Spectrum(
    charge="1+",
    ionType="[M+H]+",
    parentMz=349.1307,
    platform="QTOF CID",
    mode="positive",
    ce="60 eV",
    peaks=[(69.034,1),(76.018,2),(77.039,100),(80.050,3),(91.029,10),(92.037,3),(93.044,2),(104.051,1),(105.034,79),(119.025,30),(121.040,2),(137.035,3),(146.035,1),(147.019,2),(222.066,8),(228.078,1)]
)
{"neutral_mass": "348.1222", "precursor_ion": "C19H17N4O3+", "fragments": "222.066 C13H8N3O+; 119.025 C6H3N2O+; 105.034 C7H5O+; 92.037 C5H4N2+; 91.029 C5H3N2+; 80.050 C5H6N+; 77.039 C6H5+", "diagnostic_ions": "105.034 = benzoyl, 77.039 = phenyl", "formula": "C19H16N4O3", "rdbe": "14", "groups": "amide, benzene ring, pyridine", "smiles": "O=C(Nc1ccc(NC(=O)c2cc(C3CC3)on2)cn1)c1ccccc1"}
